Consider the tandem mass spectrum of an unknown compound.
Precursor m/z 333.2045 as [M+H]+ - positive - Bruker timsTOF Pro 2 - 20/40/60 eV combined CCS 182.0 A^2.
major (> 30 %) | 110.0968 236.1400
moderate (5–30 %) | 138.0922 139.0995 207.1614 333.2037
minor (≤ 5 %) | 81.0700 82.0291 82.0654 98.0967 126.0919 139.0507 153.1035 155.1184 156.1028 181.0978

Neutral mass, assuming [M+H]+: 333.2045 - 1.0073 = 332.1972 Da.
Neutral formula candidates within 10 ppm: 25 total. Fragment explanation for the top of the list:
C13H25FN6O3 0.0 ppm, 100%
C16H24N6O2 +3.5 ppm, 100%
C20H28O4 -4.6 ppm, 59%
C16H32N2OS2 +4.9 ppm, 96%
C11H25ClN10 +6.0 ppm, 91%
Result: C16H24N6O2 (+3.5 ppm, RDBE 8). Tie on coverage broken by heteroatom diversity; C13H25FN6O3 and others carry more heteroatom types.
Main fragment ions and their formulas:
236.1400 C12H18N3O2+, loss of C4H7N3
207.1614 C11H19N4+, loss of C5H6N2O2
155.1184 C8H15N2O+, loss of C8H10N4O
139.0995 C6H11N4+, loss of C10H14N2O2
138.0922 C8H12NO+, loss of C8H13N5O
110.0968 C7H12N+, loss of C9H13N5O2
82.0654 C5H8N+, loss of C11H17N5O2
Possible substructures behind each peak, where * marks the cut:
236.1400 *CC1CCCCN1CC(=O)Nc1cc(C)no1
207.1614 *CN1CCCCC1Cn1nc(C)nc1C
155.1184 *CC1CCCCN1CC(=O)N*
138.0922 *CC1CCCCN1CC(*)=O
Which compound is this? 2-{2-[(3,5-dimethyl-1H-1,2,4-triazol-1-yl)methyl]piperidin-1-yl}-N-(3-methyl-1,2-oxazol-5-yl)acetamide, C16H24N6O2, SMILES Cc1cc(NC(=O)CN2CCCCC2Cn2nc(C)nc2C)on1.
